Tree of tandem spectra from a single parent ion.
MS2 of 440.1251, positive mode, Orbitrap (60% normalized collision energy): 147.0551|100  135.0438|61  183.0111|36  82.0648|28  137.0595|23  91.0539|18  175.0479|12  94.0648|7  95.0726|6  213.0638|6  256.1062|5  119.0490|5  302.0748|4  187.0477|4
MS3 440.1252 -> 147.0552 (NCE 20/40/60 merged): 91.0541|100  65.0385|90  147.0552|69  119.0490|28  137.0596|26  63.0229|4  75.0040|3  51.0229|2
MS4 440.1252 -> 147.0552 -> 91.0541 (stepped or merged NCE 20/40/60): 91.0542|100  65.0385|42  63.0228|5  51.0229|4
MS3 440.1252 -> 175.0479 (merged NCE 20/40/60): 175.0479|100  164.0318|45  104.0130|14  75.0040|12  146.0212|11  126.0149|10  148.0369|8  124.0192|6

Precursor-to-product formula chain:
C20H21F3N3O3S+ -(C13H15NO3S)-> C7H6F3N2+
Q: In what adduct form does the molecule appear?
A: [M+H]+
Q: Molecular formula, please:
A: C20H20F3N3O3S
Q: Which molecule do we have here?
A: 2-[1-(2,3-dihydro-1-benzofuran-5-sulfonyl)-octahydropyrrolo[2,3-c]pyrrol-5-yl]-5-(trifluoromethyl)pyridine
Q: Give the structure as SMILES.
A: O=S(=O)(c1ccc2c(c1)CCO2)N1CCC2CN(c3ccc(C(F)(F)F)cn3)CC21
